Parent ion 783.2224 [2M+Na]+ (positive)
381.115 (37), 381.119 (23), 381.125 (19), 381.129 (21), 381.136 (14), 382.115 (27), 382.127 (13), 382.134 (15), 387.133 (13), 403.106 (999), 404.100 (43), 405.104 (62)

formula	C16H20N4O5S
instrument	Bruker timsTOF Pro 2
collision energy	20 eV
ccs	212.4
